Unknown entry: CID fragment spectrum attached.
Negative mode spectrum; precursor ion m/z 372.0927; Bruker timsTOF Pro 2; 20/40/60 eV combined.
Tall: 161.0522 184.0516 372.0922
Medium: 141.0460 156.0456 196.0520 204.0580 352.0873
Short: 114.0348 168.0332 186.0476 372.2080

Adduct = [M-H]-
Neutral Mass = 373.0993
Precursor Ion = C19H16ClFN3O2-
Fragments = 196.0520 C11H6N3O-, 184.0516 C10H6N3O-, 161.0522 C9H6FN2-, 156.0456 C10H6NO-, 141.0460 C9H5N2-
Formula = C19H17ClFN3O2
Rdbe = 12
Groups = amide; alcohol; benzene ring; pyrazole; aryl fluoride; aryl chloride
Smiles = O=C(NCC(CO)c1ccc(Cl)cc1)c1c[nH]nc1-c1ccccc1F
